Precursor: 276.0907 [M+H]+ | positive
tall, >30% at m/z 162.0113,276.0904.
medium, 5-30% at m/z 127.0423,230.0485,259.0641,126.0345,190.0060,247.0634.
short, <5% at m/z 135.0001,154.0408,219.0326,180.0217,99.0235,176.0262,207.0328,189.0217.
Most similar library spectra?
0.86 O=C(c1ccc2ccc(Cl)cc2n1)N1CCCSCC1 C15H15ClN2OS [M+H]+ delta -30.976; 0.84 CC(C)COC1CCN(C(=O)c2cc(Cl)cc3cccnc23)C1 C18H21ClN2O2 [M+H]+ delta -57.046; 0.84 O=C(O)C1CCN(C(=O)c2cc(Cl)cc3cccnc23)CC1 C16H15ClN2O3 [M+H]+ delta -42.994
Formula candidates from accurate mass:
C14H14ClN3O (+3.2 ppm), C9H14FN5O2S (-6.5 ppm), C17H10FN3 (-8.9 ppm); 31 CHNOPSFCl formulas within 10 ppm
Which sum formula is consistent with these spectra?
C14H14ClN3O
Fragment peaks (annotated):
259.0641 C14H12ClN2O+; 230.0485 C12H9ClN3+; 162.0113 C9H5ClN+; 127.0423 C9H5N+; 126.0345 C9H4N+
Ring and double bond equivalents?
9
functional_groups:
amide, primary amine, benzene ring, pyridine, pyrrolidine, aryl chloride
Proposed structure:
NC1CCN(C(=O)c2ccc3ccc(Cl)cc3n2)C1
Which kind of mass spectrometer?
Bruker timsTOF Pro 2
Energy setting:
stepped 20/40/60 eV
Collision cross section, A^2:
161.4
